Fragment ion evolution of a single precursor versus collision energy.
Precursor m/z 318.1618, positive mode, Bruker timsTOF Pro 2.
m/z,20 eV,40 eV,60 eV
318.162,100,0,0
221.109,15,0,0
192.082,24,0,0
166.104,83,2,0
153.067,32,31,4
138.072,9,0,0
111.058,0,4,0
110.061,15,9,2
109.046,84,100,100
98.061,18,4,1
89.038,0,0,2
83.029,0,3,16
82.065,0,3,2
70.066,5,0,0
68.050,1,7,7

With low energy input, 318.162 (C17H21FN3O2+) is the prominent product ion; with high energy input, 109.046 (C7H6F+) is.
{"adduct": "[M+H]+", "fragments": "221.109 C12H14FN2O+; 192.082 C11H11FNO+; 166.104 C10H13FN+; 153.067 C7H9N2O2+; 109.046 C7H6F+; 98.061 C5H8NO+", "formula": "C17H20FN3O2", "smiles": "Cc1noc(C)c1CNC(=O)N(Cc1cccc(F)c1)C1CC1"}
